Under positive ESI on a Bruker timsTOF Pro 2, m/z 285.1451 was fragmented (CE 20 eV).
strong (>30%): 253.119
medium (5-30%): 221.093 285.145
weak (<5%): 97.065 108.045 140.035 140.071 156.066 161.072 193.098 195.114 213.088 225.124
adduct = [M+H]+
formula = C13H20N2O5
fragments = 253.119 C12H17N2O4+; 221.093 C11H13N2O3+; 140.035 C6H6NO3+; 108.045 C6H6NO+; 97.065 C6H9O+
neutral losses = CH4O (methanol) to 253.119
smiles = COCc1cc(C(=O)N2CC(OC)CC2COC)no1
